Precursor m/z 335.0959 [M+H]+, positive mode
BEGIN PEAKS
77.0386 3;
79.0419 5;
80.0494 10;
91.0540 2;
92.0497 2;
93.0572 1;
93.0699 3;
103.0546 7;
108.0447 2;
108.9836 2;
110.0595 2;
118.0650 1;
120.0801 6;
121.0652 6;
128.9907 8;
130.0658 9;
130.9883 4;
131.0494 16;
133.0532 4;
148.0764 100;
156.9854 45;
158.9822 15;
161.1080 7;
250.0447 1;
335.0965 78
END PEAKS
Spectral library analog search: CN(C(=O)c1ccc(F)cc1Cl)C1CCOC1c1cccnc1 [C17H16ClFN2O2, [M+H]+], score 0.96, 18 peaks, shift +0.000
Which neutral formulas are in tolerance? C17H16ClFN2O2 (+0.6 ppm), C13H17F2N2O4P (-2.3 ppm), C12H16ClF5N2O (+4.5 ppm); 87 CHNOPSFCl formulas within 10 ppm
Formula: C17H16ClFN2O2
Fragment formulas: 156.9854 C7H3ClFO+; 131.0494 C9H7O+; 128.9907 C6H3ClF+; 121.0652 C8H9O+; 120.0801 C8H10N+; 103.0546 C8H7+; 80.0494 C5H6N+; 79.0419 C5H5N+
Resolved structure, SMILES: CN(C(=O)c1ccc(Cl)cc1F)C1CCOC1c1cccnc1
Instrument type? Bruker timsTOF Pro 2
Collision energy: 20/40/60 eV combined
CCS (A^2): 176.5
